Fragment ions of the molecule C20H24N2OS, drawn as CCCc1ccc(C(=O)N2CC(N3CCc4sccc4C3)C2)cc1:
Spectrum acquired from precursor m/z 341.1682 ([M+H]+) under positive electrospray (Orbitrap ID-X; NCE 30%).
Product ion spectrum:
tall, 30-100%: m/z 147.080 [C10H11O+] / 178.069 [C10H12NS+] / 231.149 [C14H19N2O+]
medium, 5-30%: m/z 138.037 [C7H8NS+] / 152.053 [C8H10NS+] / 341.165
short, 0-5%: m/z 111.026 [C6H7S+] / 150.103 / 312.142 [C19H22NOS+]
